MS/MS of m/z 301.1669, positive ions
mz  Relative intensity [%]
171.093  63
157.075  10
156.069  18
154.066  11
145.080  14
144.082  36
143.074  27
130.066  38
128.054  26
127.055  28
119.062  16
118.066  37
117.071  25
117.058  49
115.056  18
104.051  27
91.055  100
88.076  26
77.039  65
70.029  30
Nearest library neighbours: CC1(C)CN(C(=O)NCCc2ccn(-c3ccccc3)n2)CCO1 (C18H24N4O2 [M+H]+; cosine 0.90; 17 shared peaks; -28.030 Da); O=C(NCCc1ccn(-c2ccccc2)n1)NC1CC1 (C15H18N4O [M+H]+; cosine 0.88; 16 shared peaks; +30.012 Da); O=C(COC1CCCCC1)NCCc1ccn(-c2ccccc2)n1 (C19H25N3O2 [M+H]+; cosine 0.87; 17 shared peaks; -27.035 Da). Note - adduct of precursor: [M+H]+. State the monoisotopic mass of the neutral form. 300.1586. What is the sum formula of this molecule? C16H20N4O2. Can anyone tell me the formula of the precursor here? C16H21N4O2+. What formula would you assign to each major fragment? 171.093 C11H11N2+, 157.075 C10H9N2+, 156.069 C10H8N2+, 154.066 C11H8N+, 88.076 C4H10NO+, 77.039 C6H5+, 70.029 C3H4NO+. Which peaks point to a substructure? 77.039 = phenyl. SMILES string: O=C(NCCc1ccn(-c2ccccc2)n1)N1CCOCC1. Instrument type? Bruker timsTOF Pro 2. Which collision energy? 60 eV. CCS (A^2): 170.4.
